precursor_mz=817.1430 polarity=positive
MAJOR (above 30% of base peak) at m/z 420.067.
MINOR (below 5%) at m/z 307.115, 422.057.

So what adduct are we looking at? [2M+Na]+. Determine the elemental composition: C16H19N3O5S2. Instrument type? Bruker timsTOF Pro 2. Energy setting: 60 eV. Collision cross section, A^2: 250.7.
